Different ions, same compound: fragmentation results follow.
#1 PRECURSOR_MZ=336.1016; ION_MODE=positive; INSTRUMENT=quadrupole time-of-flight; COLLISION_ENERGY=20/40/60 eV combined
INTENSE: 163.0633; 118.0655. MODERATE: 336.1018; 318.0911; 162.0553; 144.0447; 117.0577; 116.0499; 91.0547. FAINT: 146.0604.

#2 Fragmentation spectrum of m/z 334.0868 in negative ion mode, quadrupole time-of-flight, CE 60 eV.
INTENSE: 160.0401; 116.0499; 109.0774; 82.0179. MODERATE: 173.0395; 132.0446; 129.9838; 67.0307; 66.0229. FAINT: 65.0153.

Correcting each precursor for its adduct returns 335.0943 from 336.1016 as [M+H]+; 335.0941 from 334.0868 as [M-H]-.
1. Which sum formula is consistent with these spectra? C15H17N3O4S
2. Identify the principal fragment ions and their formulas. from the [M+H]+ precursor, 318.0911 C15H16N3O3S+; 163.0633 C9H9NO2+; 162.0553 C9H8NO2+; 144.0447 C9H6NO+; 118.0655 C8H8N+
3. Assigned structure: CC(C)n1cnc(S(=O)(=O)N2CCc3c(C(=O)O)cccc32)c1
4. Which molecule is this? 1-{[1-(propan-2-yl)-1H-imidazol-4-yl]sulfonyl}-2,3-dihydro-1H-indole-4-carboxylic acid
